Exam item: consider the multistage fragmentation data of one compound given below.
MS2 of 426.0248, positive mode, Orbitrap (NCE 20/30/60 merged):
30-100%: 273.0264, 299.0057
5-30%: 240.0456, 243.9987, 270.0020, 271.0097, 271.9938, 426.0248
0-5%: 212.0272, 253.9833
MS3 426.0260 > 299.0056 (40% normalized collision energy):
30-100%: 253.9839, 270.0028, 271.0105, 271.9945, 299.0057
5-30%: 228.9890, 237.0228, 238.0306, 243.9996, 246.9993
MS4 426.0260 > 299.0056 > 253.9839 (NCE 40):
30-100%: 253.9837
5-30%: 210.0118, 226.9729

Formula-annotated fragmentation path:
C19H13ClN5OS2+ -(C6H6ClN)-> C13H7N4OS2+ -(CH3NO)-> C12H4N3S2+
How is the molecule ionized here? [M+H]+
Molecular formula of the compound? C19H12ClN5OS2
Structural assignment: N#Cc1c(N)nc2sc(C(=O)Nc3ccc(Cl)cc3)c(N)c2c1-c1cccs1
